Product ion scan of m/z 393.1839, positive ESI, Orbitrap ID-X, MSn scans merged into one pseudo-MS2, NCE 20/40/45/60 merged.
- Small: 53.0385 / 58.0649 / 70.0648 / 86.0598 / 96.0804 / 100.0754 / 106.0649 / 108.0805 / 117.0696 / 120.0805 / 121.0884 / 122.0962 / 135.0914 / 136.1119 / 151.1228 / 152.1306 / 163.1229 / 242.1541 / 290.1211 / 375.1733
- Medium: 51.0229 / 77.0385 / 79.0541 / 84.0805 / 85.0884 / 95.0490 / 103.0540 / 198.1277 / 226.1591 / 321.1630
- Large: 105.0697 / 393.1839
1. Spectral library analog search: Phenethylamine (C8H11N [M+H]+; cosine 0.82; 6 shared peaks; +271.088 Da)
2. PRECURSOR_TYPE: [M+H]+
3. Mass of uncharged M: 392.1770
4. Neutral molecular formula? C20H28N2O4S
5. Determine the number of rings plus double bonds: 8
6. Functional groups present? lactam, sulfonamide, benzene ring, piperidine, morpholine, pyrrolidine
7. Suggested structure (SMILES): C(CS(=O)(=O)N1C2CCC1CC1(C2)CN(C)C(=O)C(C)O1)c1ccccc1
